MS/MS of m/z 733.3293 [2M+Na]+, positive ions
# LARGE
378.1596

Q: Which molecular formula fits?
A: C20H22FN3O2
Q: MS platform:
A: Bruker timsTOF Pro 2
Q: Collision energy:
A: stepped 20/40/60 eV
Q: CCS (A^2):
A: 265.1
